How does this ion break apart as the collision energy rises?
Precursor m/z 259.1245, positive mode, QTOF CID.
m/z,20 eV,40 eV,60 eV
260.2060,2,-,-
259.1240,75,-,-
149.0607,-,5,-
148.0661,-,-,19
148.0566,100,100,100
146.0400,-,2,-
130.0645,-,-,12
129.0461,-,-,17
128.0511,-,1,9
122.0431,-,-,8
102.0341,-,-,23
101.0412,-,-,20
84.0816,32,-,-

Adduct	[M+H-CH3OH]+
Fragments	148.0566 C9H7FN+, 130.0645 C9H8N+, 102.0341 C7H4N+, 84.0816 C5H10N+
Formula	C16H19FN2O2
Smiles	C(=O)(Cc1c[nH]c2cc(F)ccc12)NC1CCC1COC
